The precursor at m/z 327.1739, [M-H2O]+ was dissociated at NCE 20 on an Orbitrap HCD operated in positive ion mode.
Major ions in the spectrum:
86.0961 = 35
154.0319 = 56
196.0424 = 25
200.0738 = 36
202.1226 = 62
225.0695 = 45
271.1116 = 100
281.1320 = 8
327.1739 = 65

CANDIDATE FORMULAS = C19H24FN3O2 (-0.7 ppm), C11H26ClF2N7O (-1.5 ppm), C22H23N3O (+2.6 ppm), C12H24FN9S (-2.7 ppm), C14H24F5N3O (+3.1 ppm); 18 CHNOPSFCl formulas within 5 ppm
FORMULA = C22H23N3O
PRECURSOR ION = C22H21N3+
FRAGMENTS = 271.1116 C18H13N3+
RDBE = 13
GROUPS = urea, benzene ring
SMILES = c1ccc2n1CCN(C(=O)Nc1ccc(C)c(C)c1)C2c1ccccc1
